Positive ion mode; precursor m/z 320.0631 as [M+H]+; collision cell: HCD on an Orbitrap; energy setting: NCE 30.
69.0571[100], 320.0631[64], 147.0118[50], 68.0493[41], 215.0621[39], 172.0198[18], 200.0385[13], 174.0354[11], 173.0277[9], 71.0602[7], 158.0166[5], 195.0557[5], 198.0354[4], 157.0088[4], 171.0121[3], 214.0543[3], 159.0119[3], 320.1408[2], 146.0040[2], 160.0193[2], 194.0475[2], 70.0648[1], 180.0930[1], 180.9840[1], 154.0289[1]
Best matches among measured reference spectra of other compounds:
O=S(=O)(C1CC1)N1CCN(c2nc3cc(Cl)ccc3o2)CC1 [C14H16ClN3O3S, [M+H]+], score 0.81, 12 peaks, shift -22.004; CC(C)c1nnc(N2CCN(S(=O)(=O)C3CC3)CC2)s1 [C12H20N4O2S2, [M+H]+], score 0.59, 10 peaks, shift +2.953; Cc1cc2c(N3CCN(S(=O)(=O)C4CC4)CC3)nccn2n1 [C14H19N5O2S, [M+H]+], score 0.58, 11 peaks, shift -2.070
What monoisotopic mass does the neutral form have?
319.0558
Formula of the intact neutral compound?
C12H15ClFN3O2S
Elucidated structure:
O=S(=O)(C1CC1)N1CCN(c2ncc(Cl)cc2F)CC1
